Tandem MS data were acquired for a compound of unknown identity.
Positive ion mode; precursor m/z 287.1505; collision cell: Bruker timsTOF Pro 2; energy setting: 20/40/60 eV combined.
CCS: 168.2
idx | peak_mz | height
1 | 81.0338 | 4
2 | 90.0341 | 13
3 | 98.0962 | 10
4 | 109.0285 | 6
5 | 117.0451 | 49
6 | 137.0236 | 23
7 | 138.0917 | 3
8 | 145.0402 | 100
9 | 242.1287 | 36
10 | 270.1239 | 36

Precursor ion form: [M+H]+
Empirical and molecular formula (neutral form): C15H18N4O2
Structure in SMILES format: CC1CCN(C(=O)c2cc3cccnc3[nH]2)C(C(N)=O)C1
